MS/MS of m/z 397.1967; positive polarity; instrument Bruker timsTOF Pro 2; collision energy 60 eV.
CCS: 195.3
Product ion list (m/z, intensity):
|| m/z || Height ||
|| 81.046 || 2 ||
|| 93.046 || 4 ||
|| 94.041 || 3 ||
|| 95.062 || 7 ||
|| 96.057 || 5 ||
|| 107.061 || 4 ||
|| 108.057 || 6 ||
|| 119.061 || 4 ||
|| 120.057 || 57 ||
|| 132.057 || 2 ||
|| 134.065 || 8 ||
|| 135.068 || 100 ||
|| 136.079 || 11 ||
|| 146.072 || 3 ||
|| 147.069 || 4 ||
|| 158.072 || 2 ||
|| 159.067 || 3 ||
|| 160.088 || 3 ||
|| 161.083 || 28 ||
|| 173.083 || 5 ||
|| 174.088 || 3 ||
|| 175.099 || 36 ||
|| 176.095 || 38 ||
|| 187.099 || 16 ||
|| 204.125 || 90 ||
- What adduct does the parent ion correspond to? [M+H]+
- Neutral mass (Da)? 396.1885
- Precursor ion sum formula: C18H24F3N6O+
- For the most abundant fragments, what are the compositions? 204.125 C10H14N5+, 159.067 C8H7N4+
- Which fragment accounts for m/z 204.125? C10H14N5+
- Mass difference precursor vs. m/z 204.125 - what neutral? C8H10F3NO
- Which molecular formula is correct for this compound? C18H23F3N6O
- Calculate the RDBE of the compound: 9
- What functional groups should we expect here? aniline nitrogen, urea, pyrrolidine, imidazole, trifluoromethyl
- What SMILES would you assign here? O=C(NC(C1CCCC1)C(F)(F)F)N1CCC(Nc2ccc3nccn3n2)C1
